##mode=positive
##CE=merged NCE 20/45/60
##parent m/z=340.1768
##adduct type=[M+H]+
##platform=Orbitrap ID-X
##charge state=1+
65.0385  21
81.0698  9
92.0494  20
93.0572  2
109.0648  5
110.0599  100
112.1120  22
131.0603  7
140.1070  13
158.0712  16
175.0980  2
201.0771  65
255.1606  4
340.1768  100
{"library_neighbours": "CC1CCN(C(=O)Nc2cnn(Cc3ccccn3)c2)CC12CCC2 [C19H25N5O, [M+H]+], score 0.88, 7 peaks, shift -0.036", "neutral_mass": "339.1695", "formula": "C18H21N5O2", "groups": "imide, urea, pyridine, pyrazole", "smiles": "c1ccc(Cn2nccc2N2C(=O)N(C)C3(CCCCC3)C2=O)nc1"}
